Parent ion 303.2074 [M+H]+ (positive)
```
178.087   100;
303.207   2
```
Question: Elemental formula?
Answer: C18H26N2O2
Question: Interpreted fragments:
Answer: 178.087 C10H12NO2+
Question: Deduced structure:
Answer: COc1ccc(CNC2CCC23CCCC3)cc1NC(C)=O
Question: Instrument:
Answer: Bruker timsTOF Pro 2
Question: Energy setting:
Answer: 20 eV
Question: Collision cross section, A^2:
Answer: 178.8
